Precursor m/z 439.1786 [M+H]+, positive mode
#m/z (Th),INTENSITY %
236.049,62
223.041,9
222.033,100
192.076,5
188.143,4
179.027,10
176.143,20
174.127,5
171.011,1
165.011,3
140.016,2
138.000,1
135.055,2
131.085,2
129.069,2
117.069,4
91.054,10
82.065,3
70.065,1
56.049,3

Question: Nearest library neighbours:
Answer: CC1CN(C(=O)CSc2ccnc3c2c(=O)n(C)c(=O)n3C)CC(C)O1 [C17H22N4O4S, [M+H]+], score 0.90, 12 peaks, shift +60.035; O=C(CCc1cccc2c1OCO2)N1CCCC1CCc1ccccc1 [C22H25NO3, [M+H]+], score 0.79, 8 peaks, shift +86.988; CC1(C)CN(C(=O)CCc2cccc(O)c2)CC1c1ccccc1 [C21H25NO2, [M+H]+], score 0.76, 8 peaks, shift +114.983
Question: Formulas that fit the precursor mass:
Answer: C20H30ClF3N2OS (-1.4 ppm), C23H26N4O3S (-2.8 ppm), C22H34Cl2F2S (-3.0 ppm), C12H32Cl2N8O3S (+4.1 ppm); 100 CHNOPSFCl formulas within 5 ppm
Question: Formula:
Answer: C23H26N4O3S
Question: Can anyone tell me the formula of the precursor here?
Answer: C23H27N4O3S+
Question: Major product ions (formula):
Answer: 236.049 C10H10N3O2S+; 223.041 C9H9N3O2S+; 222.033 C9H8N3O2S+; 192.076 C9H10N3O2+; 176.143 C12H18N+; 174.127 C12H16N+; 117.069 C9H9+; 91.054 C7H7+
Question: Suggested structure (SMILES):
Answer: Cn1c(=O)c2c(SCC(=O)N3CCC(Cc4ccccc4)CC3)ccnc2n(C)c1=O
Question: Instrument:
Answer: Orbitrap ID-X
Question: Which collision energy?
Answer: 60% (normalized)
